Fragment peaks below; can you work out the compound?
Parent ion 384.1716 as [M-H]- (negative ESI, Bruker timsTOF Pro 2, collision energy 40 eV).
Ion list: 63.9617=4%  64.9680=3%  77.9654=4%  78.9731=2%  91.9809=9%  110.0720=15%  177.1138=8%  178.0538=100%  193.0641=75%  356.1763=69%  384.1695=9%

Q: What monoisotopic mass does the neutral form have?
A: 385.1784
Q: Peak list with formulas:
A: 356.1763 C15H26N5O3S-, 193.0641 C6H13N2O3S-, 178.0538 C6H12NO3S-, 110.0720 C5H8N3-, 91.9809 CH2NO2S-
Q: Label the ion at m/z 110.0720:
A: C5H8N3-
Q: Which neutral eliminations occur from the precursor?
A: CO (carbon monoxide) to 356.1763
Q: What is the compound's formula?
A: C16H27N5O4S
Q: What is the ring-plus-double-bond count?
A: 6
Q: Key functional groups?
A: lactam, sulfonamide, morpholine, pyrazole
Q: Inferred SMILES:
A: Cc1cc(N2CCCC(NS(=O)(=O)N3CC(C)OC(C)C3)C2=O)n(C)n1
Q: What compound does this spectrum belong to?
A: N-[1-(1,3-dimethyl-1H-pyrazol-5-yl)-2-oxopiperidin-3-yl]-2,6-dimethylmorpholine-4-sulfonamide
